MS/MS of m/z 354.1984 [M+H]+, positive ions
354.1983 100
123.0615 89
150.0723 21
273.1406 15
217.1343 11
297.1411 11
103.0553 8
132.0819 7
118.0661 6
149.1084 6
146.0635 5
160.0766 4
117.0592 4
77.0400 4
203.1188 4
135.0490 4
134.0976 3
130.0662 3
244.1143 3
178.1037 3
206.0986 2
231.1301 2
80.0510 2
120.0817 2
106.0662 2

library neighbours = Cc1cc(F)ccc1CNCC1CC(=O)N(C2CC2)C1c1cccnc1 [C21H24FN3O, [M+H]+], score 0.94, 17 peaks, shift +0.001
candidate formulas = C21H24FN3O (+2.2 ppm), C16H33ClNO3P (+7.0 ppm), C12H28ClN7O3 (-8.8 ppm); 34 CHNOPSFCl formulas within 10 ppm
formula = C21H24FN3O
precursor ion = C21H25FN3O+
groups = lactam, secondary amine, benzene ring, pyridine, aryl fluoride
smiles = Cc1ccc(F)cc1CNCC1CC(=O)N(C2CC2)C1c1cccnc1
name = (4S,5R)-1-cyclopropyl-4-({[(5-fluoro-2-methylphenyl)methyl]amino}methyl)-5-(pyridin-3-yl)pyrrolidin-2-one
instrument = Bruker timsTOF Pro 2
collision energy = stepped 20/40/60 eV
ccs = 183.9
